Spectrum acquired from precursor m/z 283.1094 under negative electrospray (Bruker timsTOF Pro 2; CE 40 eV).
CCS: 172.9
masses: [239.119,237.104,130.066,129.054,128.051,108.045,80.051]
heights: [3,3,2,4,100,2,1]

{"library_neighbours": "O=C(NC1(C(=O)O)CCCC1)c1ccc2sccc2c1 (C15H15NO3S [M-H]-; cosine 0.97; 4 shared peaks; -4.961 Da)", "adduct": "[M-H]-", "formula": "C16H16N2O3", "precursor_ion": "C16H15N2O3-", "fragments": "237.104 C15H13N2O-, 128.051 C9H6N-", "rdbe": "10", "groups": "carboxylic acid; amide; benzene ring; pyridine", "smiles": "O=C(NC1(C(=O)O)CCCC1)c1ccc2ncccc2c1"}
